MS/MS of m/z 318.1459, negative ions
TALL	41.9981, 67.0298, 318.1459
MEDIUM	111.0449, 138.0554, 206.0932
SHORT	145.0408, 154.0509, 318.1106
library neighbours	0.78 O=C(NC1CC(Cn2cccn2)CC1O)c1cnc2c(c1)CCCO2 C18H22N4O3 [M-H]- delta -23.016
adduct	[M-H]-
candidate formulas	C16H21N3O4 (-0.1 ppm), C16H27ClFNS (-1.6 ppm), C9H21N9O2S (-2.2 ppm), C11H21F4N3O3 (+4.0 ppm); 16 CHNOPSFCl formulas within 5 ppm
formula	C16H21N3O4
diagnostic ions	41.9981 = cyanate
smiles	COCc1ccc(C(=O)NC2CC(Cn3ccnc3)CC2O)o1
instrument	Orbitrap ID-X, MSn scans merged into one pseudo-MS2
collision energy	merged NCE 20/30/40/60
